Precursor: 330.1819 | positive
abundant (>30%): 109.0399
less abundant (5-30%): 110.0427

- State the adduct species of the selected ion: [M+H]+
- State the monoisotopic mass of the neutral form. 329.1739
- MolecularFormula: C18H23N3O3
- Determine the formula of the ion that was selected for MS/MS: C18H24N3O3+
- Which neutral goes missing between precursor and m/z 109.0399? C13H19NO2
- Annotated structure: CCC(C)n1nc(C(=O)N2CCOc3ccc(OC)cc32)cc1C
- Instrument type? Bruker timsTOF Pro 2
- Energy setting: 60 eV
- Collision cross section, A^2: 178.5
